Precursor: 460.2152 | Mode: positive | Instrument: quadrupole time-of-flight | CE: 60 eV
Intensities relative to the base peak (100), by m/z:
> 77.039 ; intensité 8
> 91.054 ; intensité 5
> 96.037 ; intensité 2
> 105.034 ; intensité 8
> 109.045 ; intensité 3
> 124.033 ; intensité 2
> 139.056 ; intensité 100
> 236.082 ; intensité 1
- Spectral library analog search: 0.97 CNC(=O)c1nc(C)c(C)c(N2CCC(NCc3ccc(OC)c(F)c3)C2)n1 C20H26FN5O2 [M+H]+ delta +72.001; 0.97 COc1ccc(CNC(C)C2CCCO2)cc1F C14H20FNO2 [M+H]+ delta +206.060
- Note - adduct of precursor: [M+H]+
- Neutral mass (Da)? 459.2071
- What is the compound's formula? C26H26FN5O2
- Write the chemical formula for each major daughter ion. 139.056 C8H8FO+, 105.034 C7H5O+, 91.054 C7H7+, 77.039 C6H5+
- Annotated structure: COc1ccc(CN2CCN(C(=O)c3cnc4c(cnn4Cc4ccccc4)c3)CC2)cc1F
